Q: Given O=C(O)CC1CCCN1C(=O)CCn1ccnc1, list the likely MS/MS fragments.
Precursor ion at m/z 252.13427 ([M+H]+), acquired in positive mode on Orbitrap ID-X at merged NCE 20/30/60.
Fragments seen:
67.05436;4.2 C5H7+,70.06525;54.2 C4H8N+,71.04927;8.7 C4H7O+,114.05523;43.0 C5H8NO2+,141.06587;6.1,184.09685;100.0 C9H14NO3+,252.13409;39.2 C12H18N3O3+
